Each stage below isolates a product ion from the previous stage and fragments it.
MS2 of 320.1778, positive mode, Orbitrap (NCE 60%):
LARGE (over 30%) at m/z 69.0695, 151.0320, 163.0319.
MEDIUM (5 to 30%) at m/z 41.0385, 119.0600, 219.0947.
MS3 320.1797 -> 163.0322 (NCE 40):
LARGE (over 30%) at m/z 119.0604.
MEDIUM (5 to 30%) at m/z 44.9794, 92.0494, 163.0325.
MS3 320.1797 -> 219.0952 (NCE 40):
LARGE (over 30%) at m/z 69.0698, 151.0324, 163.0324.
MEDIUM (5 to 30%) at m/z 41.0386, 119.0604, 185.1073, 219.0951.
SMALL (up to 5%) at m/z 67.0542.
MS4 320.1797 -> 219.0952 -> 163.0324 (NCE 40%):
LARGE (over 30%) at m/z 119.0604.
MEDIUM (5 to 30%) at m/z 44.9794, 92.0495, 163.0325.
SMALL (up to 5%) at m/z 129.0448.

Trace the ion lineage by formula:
C17H26N3OS+ -(C9H19NO)-> C8H7N2S+
C17H26N3OS+ -(C5H11NO)-> C12H15N2S+ -(C4H8)-> C8H7N2S+
adduct: [M+H]+
formula: C17H25N3OS
smiles: CCCCC(=O)NC(=S)Nc1ccccc1N1CCCCC1
